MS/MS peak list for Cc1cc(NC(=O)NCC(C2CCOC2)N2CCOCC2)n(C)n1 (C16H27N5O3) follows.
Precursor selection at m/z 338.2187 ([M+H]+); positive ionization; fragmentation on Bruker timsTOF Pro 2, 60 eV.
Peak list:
155.0820 (9) (C7H11N2O2+), 138.0668 (100) (C6H8N3O+), 112.0873 (49) (C5H10N3+), 110.0720 (17) (C5H8N3+), 100.0758 (73) (C5H10NO+), 97.0639 (12) (C6H9O+), 95.0606 (12) (C5H7N2+), 88.0751 (9) (C4H10NO+), 79.0543 (10) (C6H7+), 70.0649 (8) (C4H8N+), 69.0452 (10), 67.0544 (11) (C5H7+)
